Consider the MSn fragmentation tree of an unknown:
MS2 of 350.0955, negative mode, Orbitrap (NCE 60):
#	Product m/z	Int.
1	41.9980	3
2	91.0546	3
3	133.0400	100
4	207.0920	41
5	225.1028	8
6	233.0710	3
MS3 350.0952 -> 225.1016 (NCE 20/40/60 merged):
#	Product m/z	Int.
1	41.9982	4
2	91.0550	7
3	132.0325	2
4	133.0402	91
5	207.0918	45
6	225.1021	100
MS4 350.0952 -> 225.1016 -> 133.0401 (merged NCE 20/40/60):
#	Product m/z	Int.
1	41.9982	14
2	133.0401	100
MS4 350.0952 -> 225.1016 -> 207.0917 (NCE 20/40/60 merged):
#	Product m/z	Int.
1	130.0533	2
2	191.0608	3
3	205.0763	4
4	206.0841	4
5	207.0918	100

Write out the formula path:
C19H16N3O2S- -(C5H3NOS)-> C14H13N2O- -(C7H8)-> C7H5N2O-
C19H16N3O2S- -(C5H3NOS)-> C14H13N2O- -(H2O)-> C14H11N2-
Adduct	[M-H]-
Formula	C19H17N3O2S
Smiles	s1cccc1NC(=O)Nc1ccccc1NC(=O)c1ccccc1C
